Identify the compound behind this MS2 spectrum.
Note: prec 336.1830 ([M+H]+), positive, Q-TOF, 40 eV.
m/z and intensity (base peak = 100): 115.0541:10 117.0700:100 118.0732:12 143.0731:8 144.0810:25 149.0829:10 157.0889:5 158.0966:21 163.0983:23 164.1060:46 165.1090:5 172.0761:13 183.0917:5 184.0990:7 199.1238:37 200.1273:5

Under [M+H]+, neutral M equals 336.1830 - 1.0073 = 335.1757 Da.
The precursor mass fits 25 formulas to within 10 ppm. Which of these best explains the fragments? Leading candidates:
C16H22FN5O2 -0.1 ppm, 98%
C17H26N3O2P -1.6 ppm, 83%
C18H26ClN3O -2.1 ppm, 78%
C19H21N5O +3.3 ppm, 97%
C16H25N5OS -6.7 ppm, 97%
Tied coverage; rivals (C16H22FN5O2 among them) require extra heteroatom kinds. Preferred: C19H21N5O, +3.3 ppm, RDBE 12.
What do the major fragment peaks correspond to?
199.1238 C13H15N2+, loss of C6H7N3O
172.0761 C11H10NO+, loss of C8H12N4
163.0983 C8H11N4+, loss of C11H11NO
149.0829 C7H9N4+, loss of C12H13NO
144.0810 C10H10N+, loss of C9H12N4O
Spectrum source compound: Cc1ccc(-c2nc(CN3CCn4c(nnc4C4CC4)C3)co2)cc1, C19H21N5O.
